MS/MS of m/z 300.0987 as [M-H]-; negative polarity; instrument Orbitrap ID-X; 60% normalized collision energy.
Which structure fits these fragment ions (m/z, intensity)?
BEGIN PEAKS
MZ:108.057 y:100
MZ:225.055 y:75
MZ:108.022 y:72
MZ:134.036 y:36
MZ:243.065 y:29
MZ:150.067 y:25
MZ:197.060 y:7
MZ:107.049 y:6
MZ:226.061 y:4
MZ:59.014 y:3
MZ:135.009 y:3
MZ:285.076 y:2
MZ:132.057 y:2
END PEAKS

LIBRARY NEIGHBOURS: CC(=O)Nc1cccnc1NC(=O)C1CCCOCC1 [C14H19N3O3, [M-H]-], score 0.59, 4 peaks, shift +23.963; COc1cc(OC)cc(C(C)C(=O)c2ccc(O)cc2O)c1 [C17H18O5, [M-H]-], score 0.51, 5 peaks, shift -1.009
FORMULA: C15H15N3O4
FRAGMENTS: 226.061 C12H8N3O2-
SMILES: COc1ccc(Oc2ncccc2NC(C)=O)c(C(N)=O)c1
